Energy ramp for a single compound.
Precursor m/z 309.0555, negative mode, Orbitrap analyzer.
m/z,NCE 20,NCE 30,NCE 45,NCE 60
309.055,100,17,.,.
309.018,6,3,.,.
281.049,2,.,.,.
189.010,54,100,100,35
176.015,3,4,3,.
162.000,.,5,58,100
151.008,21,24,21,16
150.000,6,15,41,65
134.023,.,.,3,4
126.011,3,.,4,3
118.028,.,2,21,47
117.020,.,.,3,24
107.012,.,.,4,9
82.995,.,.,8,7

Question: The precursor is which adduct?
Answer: [M-H]-
Question: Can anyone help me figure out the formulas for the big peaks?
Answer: 151.008 C5H3N4S-, 150.000 C5H2N4S-, 118.028 C5H2N4-, 117.020 C5HN4-
Question: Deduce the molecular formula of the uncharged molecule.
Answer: C14H10N6OS
Question: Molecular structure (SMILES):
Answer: c1ccc(-c2nnc(CSc3ncnc4nc[nH]c34)o2)cc1
Question: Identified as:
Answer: 6-{[(5-phenyl-1,3,4-oxadiazol-2-yl)methyl]sulfanyl}-9H-purine
